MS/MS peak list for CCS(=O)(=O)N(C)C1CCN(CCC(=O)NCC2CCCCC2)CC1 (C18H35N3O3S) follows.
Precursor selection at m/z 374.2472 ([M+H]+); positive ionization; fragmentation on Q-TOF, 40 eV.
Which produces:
**tall** 219.1166
**medium** 125.1080 [C7H13N2+], 176.0746 [C7H14NO2S+], 96.0816 [C6H10N+], 221.1135, 98.0971 [C6H12N+]
**short** 70.0653 [C4H8N+], 168.1387 [C10H18NO+], 136.0434 [C4H10NO2S+], 251.2118 [C15H27N2O+], 112.1128 [C7H14N+], 84.0808 [C5H10N+]
